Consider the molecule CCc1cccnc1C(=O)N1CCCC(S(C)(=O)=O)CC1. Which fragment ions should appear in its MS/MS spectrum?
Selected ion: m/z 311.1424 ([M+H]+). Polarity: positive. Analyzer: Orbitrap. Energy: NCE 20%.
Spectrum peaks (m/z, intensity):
(311.143, 100.0)  (231.150, 11.2)  (152.071, 10.3)  (124.076, 2.8)  (106.065, 2.4).
